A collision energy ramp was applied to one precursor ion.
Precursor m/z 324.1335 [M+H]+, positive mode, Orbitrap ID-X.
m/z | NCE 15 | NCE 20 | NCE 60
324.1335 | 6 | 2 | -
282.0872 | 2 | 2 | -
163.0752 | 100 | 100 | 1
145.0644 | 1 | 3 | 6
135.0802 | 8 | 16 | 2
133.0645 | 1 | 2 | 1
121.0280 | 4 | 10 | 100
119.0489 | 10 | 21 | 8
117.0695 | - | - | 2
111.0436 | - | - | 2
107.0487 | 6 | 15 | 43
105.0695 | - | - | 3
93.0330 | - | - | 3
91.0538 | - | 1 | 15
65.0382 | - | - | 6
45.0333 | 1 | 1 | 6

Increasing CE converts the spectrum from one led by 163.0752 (C10H11O2+) to one led by 121.0280 (C7H5O2+).
fragments: 163.0752 C10H11O2+, 135.0802 C9H11O+, 121.0280 C7H5O2+, 119.0489 C8H7O+, 107.0487 C7H7O+, 91.0538 C7H7+
formula: C18H17N3O3
smiles: CCCOc1ccccc1C(=O)Nc1nonc1-c1ccccc1
